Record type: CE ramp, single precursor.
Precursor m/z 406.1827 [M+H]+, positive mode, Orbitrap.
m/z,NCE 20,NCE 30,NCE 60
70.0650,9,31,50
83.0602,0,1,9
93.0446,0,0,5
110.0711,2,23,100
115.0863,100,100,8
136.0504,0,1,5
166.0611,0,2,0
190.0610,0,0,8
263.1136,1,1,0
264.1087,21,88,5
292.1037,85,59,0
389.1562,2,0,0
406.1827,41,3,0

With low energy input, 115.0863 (C5H11N2O+) is the prominent product ion; with high energy input, 110.0711 (C5H8N3+) is.
FRAGMENTS	292.1037 C12H14N5O4+, 264.1087 C11H14N5O3+, 115.0863 C5H11N2O+, 110.0711 C5H8N3+, 70.0650 C4H8N+
FORMULA	C17H23N7O5
SMILES	CN1C(=O)CC(C(=O)NC(Cc2cnc[nH]2)C(=O)N2CCCC2C(N)=O)NC1=O
NAME	Taltirelin
